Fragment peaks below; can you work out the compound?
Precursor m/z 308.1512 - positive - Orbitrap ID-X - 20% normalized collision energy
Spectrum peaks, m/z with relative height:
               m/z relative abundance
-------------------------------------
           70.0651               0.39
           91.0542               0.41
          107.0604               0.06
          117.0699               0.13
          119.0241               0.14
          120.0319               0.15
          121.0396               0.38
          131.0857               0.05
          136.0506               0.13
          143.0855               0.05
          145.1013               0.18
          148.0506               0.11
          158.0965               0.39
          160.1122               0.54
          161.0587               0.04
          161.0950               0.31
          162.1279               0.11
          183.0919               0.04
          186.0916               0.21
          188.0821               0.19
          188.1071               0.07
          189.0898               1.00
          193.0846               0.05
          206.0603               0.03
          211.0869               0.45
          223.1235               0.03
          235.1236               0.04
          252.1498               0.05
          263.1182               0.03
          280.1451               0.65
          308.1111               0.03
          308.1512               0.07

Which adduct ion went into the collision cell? [M+H]+. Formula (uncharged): C17H17N5O. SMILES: O=C(c1ccc2nnnn2c1)N1CCCC1Cc1ccccc1.
